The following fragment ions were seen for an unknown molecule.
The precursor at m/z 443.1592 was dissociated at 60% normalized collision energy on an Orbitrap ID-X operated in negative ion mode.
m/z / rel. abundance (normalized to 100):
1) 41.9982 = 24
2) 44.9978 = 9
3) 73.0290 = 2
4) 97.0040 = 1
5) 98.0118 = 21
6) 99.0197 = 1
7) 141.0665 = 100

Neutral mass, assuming [M+HCOO]-: 443.1592 - 44.9982 = 398.1610 Da.
Mass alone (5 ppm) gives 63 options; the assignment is C19H27ClN2O5, error +0.4 ppm, RDBE 7.
Sub-formulas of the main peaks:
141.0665 C6H9N2O2-, loss of C14H19ClO5
44.9978 CHO2-, loss of C19H27ClN2O5
41.9982 CNO-, loss of C19H28ClNO6; cyanate
Substructures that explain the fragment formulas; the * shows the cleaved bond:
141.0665 *NC(=O)C(NC(*)=O)C(C)C
How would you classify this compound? Organic acids and derivatives > Peptidomimetics > Hybrid peptides
Our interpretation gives (S,S)-Valifenalate (C19H27ClN2O5): c1cc(Cl)ccc1C(CC(=O)OC)NC(=O)C(NC(=O)OC(C)C)C(C)C
